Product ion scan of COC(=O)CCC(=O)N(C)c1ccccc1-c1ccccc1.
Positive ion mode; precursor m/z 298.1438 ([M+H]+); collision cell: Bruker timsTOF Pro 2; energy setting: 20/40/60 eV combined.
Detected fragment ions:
266.1183 100 C17H16NO2+
195.0685 44 C13H9NO+
210.0921 38 C14H12NO+
115.0395 35 C5H7O3+
184.1126 26 C13H14N+
167.0741 15 C12H9N+
169.0889 14 C12H11N+
180.0814 10 C13H10N+
CCS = 164.2
